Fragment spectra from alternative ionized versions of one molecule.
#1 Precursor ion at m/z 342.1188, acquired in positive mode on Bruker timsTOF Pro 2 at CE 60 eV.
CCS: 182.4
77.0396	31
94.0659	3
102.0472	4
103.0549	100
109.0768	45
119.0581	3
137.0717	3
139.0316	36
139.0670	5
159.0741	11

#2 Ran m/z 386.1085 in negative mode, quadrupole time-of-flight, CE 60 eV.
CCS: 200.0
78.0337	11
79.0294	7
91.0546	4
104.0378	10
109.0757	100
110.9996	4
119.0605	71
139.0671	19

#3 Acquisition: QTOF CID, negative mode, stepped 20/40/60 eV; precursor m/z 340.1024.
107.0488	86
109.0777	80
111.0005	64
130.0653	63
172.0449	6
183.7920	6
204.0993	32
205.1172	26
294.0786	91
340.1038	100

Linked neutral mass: 341.1115 from 342.1188 as [M+H]+; 341.1103 from 386.1085 as [M+HCOO]-; 341.1097 from 340.1024 as [M-H]-
formula	C16H18ClF2N3O
fragments	from the [M+H]+ precursor, 159.0741 C7H9F2N2+; 139.0670 C7H8FN2+; 137.0717 C7H9N2O+
smiles	Cc1nn(C(F)F)c(C)c1CC(=O)NC(C)c1ccc(Cl)cc1
